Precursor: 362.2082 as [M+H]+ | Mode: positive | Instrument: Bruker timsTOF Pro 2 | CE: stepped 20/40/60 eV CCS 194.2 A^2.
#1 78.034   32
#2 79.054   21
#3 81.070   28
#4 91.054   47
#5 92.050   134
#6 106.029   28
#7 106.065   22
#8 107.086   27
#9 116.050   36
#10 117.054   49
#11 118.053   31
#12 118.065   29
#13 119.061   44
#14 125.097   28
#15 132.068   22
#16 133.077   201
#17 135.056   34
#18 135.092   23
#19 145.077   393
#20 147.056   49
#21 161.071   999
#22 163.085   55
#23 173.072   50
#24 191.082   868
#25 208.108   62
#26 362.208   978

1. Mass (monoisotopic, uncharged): 361.2002
2. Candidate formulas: C19H27N3O4 (+2.1 ppm), C17H29F2N3OS (+2.7 ppm), C14H28ClN7O2 (+4.5 ppm), C17H26F3N3O2 (+8.9 ppm); 36 CHNOPSFCl formulas within 10 ppm
3. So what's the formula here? C19H27N3O4
4. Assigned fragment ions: 191.082 C10H11N2O2+; 161.071 C9H9N2O+; 145.077 C9H9N2+; 133.077 C8H9N2+; 92.050 C6H6N+
5. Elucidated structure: O=C(NC1CCOC2(CCOCC2)C1)c1cccnc1N1CCOCC1
